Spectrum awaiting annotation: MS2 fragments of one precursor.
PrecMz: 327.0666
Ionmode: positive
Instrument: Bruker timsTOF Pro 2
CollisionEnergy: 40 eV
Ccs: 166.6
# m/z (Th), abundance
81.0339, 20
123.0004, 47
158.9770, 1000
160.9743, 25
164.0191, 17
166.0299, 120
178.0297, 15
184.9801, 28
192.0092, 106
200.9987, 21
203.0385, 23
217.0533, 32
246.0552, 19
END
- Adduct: [M+H]+
- Monoisotopic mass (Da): 326.0589
- PRECURSOR_FORMULA: C15H17Cl2N2O2+
- Interpreted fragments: 217.0533 C12H10ClN2+, 158.9770 C7H5Cl2+, 123.0004 C7H4Cl+
- Looking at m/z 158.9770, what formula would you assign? C7H5Cl2+
- Neutral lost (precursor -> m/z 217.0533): C3H7ClO2
- Elemental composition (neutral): C15H16Cl2N2O2
- In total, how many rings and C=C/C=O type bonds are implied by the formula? 8
- What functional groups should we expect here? benzene ring, aryl chloride
- Please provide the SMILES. CCOC1CC(c2nc(Cc3cc(Cl)ccc3Cl)no2)C1
- Exam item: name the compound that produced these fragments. 3-[(2,5-dichlorophenyl)methyl]-5-(3-ethoxycyclobutyl)-1,2,4-oxadiazole
